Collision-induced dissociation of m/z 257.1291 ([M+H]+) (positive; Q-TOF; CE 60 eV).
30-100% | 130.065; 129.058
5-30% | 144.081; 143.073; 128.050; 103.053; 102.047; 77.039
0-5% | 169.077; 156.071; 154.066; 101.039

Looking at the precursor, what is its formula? C15H17N2O2+. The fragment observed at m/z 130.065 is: C9H8N+. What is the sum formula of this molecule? C15H16N2O2. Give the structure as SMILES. COC1CCN(C(=O)c2ccnc3ccccc23)C1.
